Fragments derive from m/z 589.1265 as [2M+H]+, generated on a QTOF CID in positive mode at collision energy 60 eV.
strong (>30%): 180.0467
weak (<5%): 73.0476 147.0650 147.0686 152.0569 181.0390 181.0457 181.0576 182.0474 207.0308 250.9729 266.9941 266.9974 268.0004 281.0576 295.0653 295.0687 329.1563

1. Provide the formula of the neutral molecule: C12H11FN4O2S
2. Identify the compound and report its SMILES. CC(=O)Nc1ccc(F)c(C(=O)Nc2nnc(C)s2)c1
